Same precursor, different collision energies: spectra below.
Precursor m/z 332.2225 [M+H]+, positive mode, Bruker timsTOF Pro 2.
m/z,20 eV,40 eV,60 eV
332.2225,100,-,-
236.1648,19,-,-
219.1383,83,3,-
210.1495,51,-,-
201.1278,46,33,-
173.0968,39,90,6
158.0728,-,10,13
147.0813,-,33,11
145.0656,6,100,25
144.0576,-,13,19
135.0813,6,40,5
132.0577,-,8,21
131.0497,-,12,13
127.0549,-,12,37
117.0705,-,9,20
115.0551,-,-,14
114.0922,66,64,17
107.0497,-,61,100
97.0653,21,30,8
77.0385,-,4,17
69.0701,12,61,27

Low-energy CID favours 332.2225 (C20H30NO3+), whereas high-energy CID favours 107.0497 (C7H7O+).
{"fragments": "236.1648 C14H22NO2+, 219.1383 C14H19O2+, 210.1495 C12H20NO2+, 201.1278 C14H17O+, 173.0968 C12H13O+, 158.0728 C11H10O+, 147.0813 C10H11O+, 145.0656 C10H9O+", "formula": "C20H29NO3", "smiles": "C1CCCC1C(=O)NCC1(c2ccc(OCC)cc2)CCOCC1"}
